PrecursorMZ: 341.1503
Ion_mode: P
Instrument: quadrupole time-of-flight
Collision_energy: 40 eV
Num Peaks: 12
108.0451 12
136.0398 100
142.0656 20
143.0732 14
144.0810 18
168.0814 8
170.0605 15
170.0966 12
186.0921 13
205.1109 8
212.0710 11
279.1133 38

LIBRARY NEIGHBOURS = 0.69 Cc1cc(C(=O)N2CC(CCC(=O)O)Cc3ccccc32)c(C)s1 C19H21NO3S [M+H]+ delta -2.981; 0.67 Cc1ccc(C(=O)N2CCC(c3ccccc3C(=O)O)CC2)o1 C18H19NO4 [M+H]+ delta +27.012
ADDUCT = [M+H]+
NEUTRAL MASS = 340.1423
FORMULA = C19H20N2O4
RDBE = 11
NAME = 3-[1-(3-cyclopropyl-1,2-oxazole-5-carbonyl)-1,2,3,4-tetrahydroquinolin-3-yl]propanoic acid
SMILES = O=C(O)CCC1Cc2ccccc2N(C(=O)c2cc(C3CC3)no2)C1
